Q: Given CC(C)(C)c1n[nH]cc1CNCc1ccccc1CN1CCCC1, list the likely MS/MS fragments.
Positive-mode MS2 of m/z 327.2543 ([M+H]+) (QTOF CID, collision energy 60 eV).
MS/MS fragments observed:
[122.0844, 100], [105.0704, 49]
[137.1080, 24], [95.0609, 23]
[121.0770, 13], [120.0813, 9]
[93.0703, 8], [174.1286, 6]
[77.0395, 6], [91.0548, 5]
[83.0612, 5], [79.0551, 4]
[103.0548, 4], [109.0766, 3]
[81.0457, 3], [80.0502, 2]
[107.0611, 2]
CCS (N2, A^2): 178.9
